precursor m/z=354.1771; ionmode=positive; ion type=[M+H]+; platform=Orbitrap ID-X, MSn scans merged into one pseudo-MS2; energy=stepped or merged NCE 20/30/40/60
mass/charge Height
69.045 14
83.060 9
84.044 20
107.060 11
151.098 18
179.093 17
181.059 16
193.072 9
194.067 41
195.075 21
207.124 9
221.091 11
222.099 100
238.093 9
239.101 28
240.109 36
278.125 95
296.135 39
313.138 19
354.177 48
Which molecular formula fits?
C15H23N5O5
Please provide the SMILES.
C=CCOCC(O)Cn1c(NCC(C)O)nc2c1c(=O)[nH]c(=O)n2C
